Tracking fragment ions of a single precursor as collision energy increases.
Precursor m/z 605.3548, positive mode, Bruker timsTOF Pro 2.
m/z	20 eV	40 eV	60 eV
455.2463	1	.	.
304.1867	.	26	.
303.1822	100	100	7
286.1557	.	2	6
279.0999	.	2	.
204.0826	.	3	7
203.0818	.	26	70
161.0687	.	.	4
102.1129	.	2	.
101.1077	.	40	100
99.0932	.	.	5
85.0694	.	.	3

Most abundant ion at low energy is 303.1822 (C16H23N4O2+); at high energy it is 101.1077 (C5H13N2+).
Q: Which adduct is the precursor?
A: [2M+H]+
Q: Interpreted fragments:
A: 303.1822 C16H23N4O2+; 203.0818 C11H11N2O2+; 101.1077 C5H13N2+
Q: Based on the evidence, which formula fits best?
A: C16H22N4O2
Q: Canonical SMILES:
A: N1CCN(C(=O)CCCc2ccc3[nH]c(=O)[nH]c3c2)C(C)C1
